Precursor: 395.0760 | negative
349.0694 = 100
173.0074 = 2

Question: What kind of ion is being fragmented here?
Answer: [M+HCOO]-
Question: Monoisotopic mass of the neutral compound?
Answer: 350.0770
Question: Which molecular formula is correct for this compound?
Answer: C13H19FN2O4S2
Question: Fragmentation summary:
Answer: 349.0694 C13H18FN2O4S2-
Question: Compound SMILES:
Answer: Cc1ccc(S(=O)(=O)N2CCCC(NS(C)(=O)=O)C2)cc1F
Question: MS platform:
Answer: Orbitrap ID-X
Question: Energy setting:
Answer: NCE 20
